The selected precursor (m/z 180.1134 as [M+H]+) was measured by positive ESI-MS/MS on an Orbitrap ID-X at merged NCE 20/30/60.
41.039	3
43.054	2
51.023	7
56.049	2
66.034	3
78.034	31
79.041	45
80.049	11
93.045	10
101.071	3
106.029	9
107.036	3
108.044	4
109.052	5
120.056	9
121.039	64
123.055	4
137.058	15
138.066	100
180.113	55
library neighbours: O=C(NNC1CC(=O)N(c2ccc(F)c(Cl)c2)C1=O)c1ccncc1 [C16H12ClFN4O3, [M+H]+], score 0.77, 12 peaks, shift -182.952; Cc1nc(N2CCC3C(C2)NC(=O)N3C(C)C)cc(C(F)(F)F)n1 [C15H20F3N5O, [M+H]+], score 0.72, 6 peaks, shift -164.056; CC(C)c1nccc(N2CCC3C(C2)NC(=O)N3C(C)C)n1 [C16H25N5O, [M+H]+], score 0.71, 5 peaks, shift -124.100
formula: C9H13N3O
fragments: 138.066 C6H8N3O+, 137.058 C6H7N3O+, 121.039 C6H5N2O+, 120.056 C6H6N3+, 93.045 C5H5N2+, 80.049 C5H6N+, 79.041 C5H5N+, 78.034 C5H4N+
neutral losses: C3H6 (propene) to 138.066
class: Pyridines and derivatives / Pyridinecarboxylic acids and derivatives
name: iproniazid
smiles: CC(C)NNC(=O)c1ccncc1
